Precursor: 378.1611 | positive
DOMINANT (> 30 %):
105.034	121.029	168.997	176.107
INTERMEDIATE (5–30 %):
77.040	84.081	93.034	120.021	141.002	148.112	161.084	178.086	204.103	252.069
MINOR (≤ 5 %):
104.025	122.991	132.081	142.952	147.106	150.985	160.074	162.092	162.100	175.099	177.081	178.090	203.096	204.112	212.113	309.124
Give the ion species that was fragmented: [M+H]+. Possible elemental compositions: C17H23N5O3S (+4.4 ppm), C13H27Cl2F2N5O (-6.0 ppm), C12H30Cl2N5O2P (+6.4 ppm); 90 CHNOPSFCl formulas within 10 ppm. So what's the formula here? C17H23N5O3S. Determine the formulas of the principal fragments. 252.069 C12H14NO3S+; 168.997 C7H5O3S+; 105.034 C7H5O+; 84.081 C5H10N+; 77.040 C6H5+. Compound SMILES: O=C(NCCCn1cncn1)c1cccc(S(=O)(=O)N2CCCCC2)c1. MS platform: Bruker timsTOF Pro 2. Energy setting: 60 eV. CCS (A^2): 182.9.
